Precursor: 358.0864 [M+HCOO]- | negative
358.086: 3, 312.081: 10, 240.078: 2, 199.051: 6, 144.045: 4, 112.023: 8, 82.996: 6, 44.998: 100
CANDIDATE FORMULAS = C15H17ClFNO3 (+0.3 ppm), C14H17FNO4P (+0.9 ppm), C16H15N3O2S (-1.0 ppm), C14H9F2N7 (-1.8 ppm), C12H18ClF2NO4 (-3.3 ppm); 27 CHNOPSFCl formulas within 5 ppm
FORMULA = C16H15N3O2S
NEUTRAL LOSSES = CH2O2 (formic acid from the adduct) to 312.081
RDBE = 11
SMILES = O=C(NCc1ccnc(-c2ccco2)c1)NCc1cccs1
INSTRUMENT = Orbitrap ID-X, MSn scans merged into one pseudo-MS2
COLLISION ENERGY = stepped or merged NCE 15/20/40/60
